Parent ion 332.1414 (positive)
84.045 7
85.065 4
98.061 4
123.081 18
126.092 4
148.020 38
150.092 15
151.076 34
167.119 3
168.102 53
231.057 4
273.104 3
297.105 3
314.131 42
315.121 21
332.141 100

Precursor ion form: [M+H]+. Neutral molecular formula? C17H18FN3O3. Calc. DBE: 10. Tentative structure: N#Cc1cc(C(=O)NC2CCC(=O)NC2C2CCCO2)ccc1F. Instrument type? Bruker timsTOF Pro 2. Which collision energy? 20 eV. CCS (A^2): 187.2.
